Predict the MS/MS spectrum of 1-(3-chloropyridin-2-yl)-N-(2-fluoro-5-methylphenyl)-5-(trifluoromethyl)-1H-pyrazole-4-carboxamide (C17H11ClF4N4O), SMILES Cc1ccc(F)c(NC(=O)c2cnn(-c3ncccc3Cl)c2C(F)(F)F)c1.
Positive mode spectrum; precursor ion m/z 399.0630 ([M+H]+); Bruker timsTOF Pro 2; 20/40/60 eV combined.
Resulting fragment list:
# +++ [30-100%]
399.0639 [C17H12ClF4N4O+], 379.0582 [C17H11ClF3N4O+], 359.0520 [C17H10ClF2N4O+]
# ++ [5-30%]
274.0002 [C10H4ClF3N3O+], 253.9934 [C10H3ClF2N3O+], 224.0029, 179.0014, 111.9959, 109.0460, 83.0304
# + [0-5%]
324.0830 [C17H10F2N4O+], 303.0694, 203.9968 [C9H3ClN3O+], 196.0079, 76.0194
Collision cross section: 183.3
